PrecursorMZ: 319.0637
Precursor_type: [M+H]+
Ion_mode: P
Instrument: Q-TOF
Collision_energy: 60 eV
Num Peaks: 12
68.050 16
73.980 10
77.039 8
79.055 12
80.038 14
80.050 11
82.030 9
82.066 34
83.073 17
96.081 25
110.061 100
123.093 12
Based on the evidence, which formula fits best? C11H15ClN4O3S. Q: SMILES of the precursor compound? Cn1ncc(Cl)c1S(=O)(=O)N1CCCC2C(=O)NCC21.
